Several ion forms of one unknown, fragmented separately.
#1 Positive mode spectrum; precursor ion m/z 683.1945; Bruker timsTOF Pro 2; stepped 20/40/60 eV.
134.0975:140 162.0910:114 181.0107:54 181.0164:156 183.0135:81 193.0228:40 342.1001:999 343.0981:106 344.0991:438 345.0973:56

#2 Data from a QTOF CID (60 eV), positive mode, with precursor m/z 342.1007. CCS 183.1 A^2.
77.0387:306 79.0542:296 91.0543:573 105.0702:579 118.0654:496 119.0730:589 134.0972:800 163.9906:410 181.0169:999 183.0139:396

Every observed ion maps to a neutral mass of 341.0936 from 683.1945 as [2M+H]+; 341.0934 from 342.1007 as [M+H]+.
Write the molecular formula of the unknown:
C18H16ClN3O2
Determine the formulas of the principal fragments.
from the [2M+H]+ precursor, 342.1001 C18H17ClN3O2+; 181.0164 C8H6ClN2O+; 162.0910 C10H12NO+; 134.0975 C9H12N+
Canonical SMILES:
Cc1ccc(C)c(NC(=O)Cn2cnc3cc(Cl)ccc3c2=O)c1
Name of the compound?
2-(7-chloro-4-oxo-3,4-dihydroquinazolin-3-yl)-N-(2,5-dimethylphenyl)acetamide
